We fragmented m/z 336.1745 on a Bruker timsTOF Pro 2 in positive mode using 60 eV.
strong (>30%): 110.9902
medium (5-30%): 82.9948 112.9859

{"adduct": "[M+H]+", "formula": "C17H25N3O2S", "smiles": "CCCC1CC1NC(=O)N1CCCN(C(=O)c2cccs2)CC1"}
